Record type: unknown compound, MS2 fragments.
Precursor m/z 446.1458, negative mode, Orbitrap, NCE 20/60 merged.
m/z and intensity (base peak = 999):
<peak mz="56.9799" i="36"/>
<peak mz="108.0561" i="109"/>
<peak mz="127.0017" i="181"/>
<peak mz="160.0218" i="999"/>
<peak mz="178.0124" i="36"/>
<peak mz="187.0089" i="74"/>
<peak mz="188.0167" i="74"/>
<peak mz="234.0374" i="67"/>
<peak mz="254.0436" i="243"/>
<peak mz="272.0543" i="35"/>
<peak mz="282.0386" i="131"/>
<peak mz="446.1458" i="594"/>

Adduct [M-H]- -> M = 446.1458 + 1.0073 = 447.1531 Da
formula_candidates=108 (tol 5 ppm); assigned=C24H22FN5OS; error=+0.4 ppm; rdbe=16
Proposed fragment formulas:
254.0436 C15H9FNS-, loss of C9H12N4O
234.0374 C15H8NS-, loss of C9H13FN4O
188.0167 C10H6NOS-, loss of C14H15FN4
160.0218 C9H6NS-, loss of C15H15FN4O
127.0017 C6H4FS-, loss of C18H17N5O
108.0561 C5H6N3-, loss of C19H15FN2OS
Interpreted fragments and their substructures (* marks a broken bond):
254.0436 *Cc1c(Sc2cccc(F)c2)[nH]c2ccccc12
234.0374 *Cc1c(Sc2cccc(*)c2)[nH]c2ccccc12
188.0167 *Sc1[nH]c2ccccc2c1CC(*)=O
160.0218 *Cc1c(S*)[nH]c2ccccc12
Verdict: 2-{2-[(3-FLUOROPHENYL)SULFANYL]-1H-INDOL-3-YL}-1-[4-(PYRIMIDIN-2-YL)PIPERAZIN-1-YL]ETHAN-1-ONE, formula C24H22FN5OS, SMILES C1CN(c2ncccn2)CCN1C(=O)Cc1c(Sc2cccc(F)c2)[nH]c2ccccc12.
